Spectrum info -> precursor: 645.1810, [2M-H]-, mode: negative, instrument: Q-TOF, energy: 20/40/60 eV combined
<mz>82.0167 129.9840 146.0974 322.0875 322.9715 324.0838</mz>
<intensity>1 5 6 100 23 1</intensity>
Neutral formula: C14H17N3O4S. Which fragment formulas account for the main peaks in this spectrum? 146.0974 C10H12N-. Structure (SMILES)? CCC(Cc1ccc(NS(=O)(=O)c2c[nH]cn2)cc1)C(=O)O.
